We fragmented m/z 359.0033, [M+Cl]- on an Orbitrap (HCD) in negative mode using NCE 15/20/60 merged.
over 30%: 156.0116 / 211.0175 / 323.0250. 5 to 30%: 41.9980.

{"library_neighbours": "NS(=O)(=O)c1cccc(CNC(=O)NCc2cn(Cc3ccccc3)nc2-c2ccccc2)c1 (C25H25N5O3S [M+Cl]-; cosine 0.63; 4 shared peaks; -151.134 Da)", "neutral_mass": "324.0335", "candidate_formulas": "C12H7ClF2N6O (+0.3 ppm), C14H13ClN2O3S (+1.1 ppm), C19H10ClFO2 (-4.4 ppm); 57 CHNOPSFCl formulas within 5 ppm", "formula": "C14H13ClN2O3S", "precursor_ion": "C14H13Cl2N2O3S-", "smiles": "NS(=O)(=O)c1ccc(CNC(=O)c2ccccc2Cl)cc1"}
